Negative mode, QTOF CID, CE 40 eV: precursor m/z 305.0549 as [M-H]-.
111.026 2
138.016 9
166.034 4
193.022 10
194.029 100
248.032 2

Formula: C15H9F3N2O2
Precursor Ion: C15H8F3N2O2-
Fragments: 194.029 C9H4F2N2O-, 193.022 C9H3F2N2O-, 166.034 C8H4F2N2-
Smiles: c1cc(OCc2nc3cc(F)c(F)cc3c(=O)[nH]2)ccc1F
